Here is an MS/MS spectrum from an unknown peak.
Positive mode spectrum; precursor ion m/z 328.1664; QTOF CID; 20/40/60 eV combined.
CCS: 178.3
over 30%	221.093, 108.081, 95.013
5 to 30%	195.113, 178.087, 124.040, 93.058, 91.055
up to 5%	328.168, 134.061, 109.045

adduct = [M+H]+
formula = C18H21N3O3
smiles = c1ccc(C(=O)N2CCC(NC(=O)Nc3cccc(C)c3)CC2)o1
